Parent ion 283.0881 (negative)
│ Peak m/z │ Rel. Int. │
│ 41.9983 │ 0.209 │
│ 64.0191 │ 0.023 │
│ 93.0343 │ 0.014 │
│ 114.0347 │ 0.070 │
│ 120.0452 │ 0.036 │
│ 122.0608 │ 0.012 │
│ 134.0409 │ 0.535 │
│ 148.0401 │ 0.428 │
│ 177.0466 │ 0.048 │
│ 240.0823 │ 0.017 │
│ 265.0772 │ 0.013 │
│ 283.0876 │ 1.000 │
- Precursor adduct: [M-H]-
- Which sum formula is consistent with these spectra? C16H13FN2O2
- What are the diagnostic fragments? 41.9983 = cyanate
- Structure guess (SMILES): Fc1ccc2[nH]c(C(=O)NCc3cccc(O)c3)cc2c1
- Instrument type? Orbitrap ID-X, MSn scans merged into one pseudo-MS2
- Which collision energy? merged NCE 20/30/40/60
